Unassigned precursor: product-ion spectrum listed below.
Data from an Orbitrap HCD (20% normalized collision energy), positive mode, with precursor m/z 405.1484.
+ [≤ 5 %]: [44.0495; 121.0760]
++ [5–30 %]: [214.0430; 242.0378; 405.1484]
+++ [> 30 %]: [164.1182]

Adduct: [M+H]+
Formula: C20H22ClFN4O2
Smiles: CC(NC(=O)Cc1c(F)cccc1Cl)C(=O)N1CCN(c2ccccn2)CC1
Name: 2-(2-CHLORO-6-FLUOROPHENYL)-N-{1-OXO-1-[4-(PYRIDIN-2-YL)PIPERAZIN-1-YL]PROPAN-2-YL}ACETAMIDE
